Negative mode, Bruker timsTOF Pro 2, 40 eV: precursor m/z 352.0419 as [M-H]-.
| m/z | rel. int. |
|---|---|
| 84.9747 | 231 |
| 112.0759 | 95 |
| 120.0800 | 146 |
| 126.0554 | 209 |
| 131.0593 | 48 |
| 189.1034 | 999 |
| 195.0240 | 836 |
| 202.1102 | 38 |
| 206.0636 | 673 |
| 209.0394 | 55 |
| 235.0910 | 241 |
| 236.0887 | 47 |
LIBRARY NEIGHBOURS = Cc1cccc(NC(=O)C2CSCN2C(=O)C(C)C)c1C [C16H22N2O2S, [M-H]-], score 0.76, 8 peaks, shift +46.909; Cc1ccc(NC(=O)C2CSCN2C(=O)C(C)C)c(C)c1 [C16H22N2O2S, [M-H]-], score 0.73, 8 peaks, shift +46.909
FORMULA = C14H15N3O4S2
PRECURSOR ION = C14H14N3O4S2-
GROUPS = aniline nitrogen, nitro, sulfonamide, benzene ring, thiophene
SMILES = CC1Cc2cc(S(N)(=O)=O)ccc2N1Cc1csc([N+](=O)[O-])c1
